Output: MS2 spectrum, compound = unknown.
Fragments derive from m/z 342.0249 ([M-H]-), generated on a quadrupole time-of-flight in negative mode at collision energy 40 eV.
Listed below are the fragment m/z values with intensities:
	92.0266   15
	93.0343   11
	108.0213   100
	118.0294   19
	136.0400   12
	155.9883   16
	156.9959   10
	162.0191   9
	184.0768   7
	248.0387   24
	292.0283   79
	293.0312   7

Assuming [M-H]-, what neutral mass results? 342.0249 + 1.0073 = 343.0322 Da.
Mass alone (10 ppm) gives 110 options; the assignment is C14H11F2NO5S, error -1.2 ppm, RDBE 9.
How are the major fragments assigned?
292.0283 C13H10NO5S-, loss of CF2
248.0387 C12H10NO3S-, loss of C2F2O2
155.9883 C6H4O3S-, loss of C8H6F2NO2
136.0400 C7H6NO2-, loss of C7H4F2O3S
118.0294 C7H4NO-, loss of C7H6F2O4S
93.0343 C6H5O-, loss of C8H5F2NO4S
92.0266 C6H4O-, loss of C8H6F2NO4S
Identity: 3-[2-(difluoromethoxy)benzenesulfonamido]benzoic acid, C14H11F2NO5S, structure O=C(O)c1cccc(NS(=O)(=O)c2ccccc2OC(F)F)c1.
